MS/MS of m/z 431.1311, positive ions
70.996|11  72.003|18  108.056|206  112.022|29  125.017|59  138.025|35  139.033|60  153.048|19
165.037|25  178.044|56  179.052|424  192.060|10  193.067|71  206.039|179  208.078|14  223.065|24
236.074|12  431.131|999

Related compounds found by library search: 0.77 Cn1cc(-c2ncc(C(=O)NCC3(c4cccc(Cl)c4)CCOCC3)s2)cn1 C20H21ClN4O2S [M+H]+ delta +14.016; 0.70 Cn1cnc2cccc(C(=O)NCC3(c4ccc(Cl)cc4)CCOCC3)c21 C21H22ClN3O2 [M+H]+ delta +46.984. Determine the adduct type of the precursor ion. [M+H]+. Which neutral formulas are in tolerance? C21H23ClN4O2S (+1.9 ppm), C19H28ClN2O3PS (-2.0 ppm), C14H23ClF3N6O2P (-5.2 ppm); 252 CHNOPSFCl formulas within 10 ppm. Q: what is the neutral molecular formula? C21H23ClN4O2S. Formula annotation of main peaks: 206.039 C9H8N3OS+; 178.044 C8H8N3S+; 139.033 C6H7N2S+; 138.025 C6H6N2S+; 125.017 C5H5N2S+. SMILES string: c1ccc(Cl)cc1C1(CNC(=O)c2sc(-c3cnn(C)c3)nc2C)CCOCC1. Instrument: Bruker timsTOF Pro 2. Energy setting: stepped 20/40/60 eV. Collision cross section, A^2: 205.8.
